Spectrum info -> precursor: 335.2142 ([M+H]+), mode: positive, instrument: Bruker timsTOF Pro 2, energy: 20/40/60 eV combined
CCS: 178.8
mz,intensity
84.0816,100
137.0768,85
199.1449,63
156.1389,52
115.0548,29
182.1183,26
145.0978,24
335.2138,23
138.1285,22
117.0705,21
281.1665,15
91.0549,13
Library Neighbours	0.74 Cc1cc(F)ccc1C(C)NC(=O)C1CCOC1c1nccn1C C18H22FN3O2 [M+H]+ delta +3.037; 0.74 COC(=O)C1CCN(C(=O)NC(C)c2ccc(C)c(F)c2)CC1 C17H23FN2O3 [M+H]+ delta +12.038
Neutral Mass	334.2057
Candidate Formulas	C12H27FN8S (+1.7 ppm), C20H31O2P (+2.3 ppm), C19H27FN2O2 (+3.8 ppm), C9H25F3N8O2 (+5.0 ppm); 21 CHNOPSFCl formulas within 10 ppm
Formula	C19H27FN2O2
Diagnostic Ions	84.0816 = tetrahydropyridinium (piperidine type)
Smiles	Cc1cc(C(C)NC(=O)N2CCCC(OC3CCC3)C2)ccc1F
